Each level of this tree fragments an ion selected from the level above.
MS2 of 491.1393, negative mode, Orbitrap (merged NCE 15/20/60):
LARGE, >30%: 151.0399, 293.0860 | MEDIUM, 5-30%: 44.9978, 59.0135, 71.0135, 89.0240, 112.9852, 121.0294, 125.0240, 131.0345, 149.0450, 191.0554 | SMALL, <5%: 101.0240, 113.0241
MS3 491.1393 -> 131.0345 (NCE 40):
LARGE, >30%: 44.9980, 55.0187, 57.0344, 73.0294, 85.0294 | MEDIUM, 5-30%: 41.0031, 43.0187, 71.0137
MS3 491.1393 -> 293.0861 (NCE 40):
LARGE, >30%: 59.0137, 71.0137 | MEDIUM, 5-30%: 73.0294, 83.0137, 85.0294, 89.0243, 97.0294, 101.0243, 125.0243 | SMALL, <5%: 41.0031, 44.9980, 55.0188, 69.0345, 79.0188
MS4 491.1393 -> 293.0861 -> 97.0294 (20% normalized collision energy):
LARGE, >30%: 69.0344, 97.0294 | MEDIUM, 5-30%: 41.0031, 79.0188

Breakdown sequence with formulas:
C20H27O14- -(C15H20O10)-> C5H7O4-
C20H27O14- -(C9H10O5)-> C11H17O9- -(C6H12O7)-> C5H5O2-
Adduct	[M+HCOO]-
Formula	C19H26O12
Class	Carbohydrates and carbohydrate conjugates
Smiles	COC(=O)c1ccccc1OC1OC(COC2OCC(O)C(O)C2O)C(O)C(O)C1O
Name	Gaultherin
